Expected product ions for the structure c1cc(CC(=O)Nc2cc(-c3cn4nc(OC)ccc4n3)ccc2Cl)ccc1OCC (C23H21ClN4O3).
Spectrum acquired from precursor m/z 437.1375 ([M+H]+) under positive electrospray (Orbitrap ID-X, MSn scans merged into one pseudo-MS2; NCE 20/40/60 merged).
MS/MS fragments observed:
mz,intensity
437.137,100
107.049,46
275.069,33
274.062,21
279.088,13
77.038,12
135.080,10
51.023,9
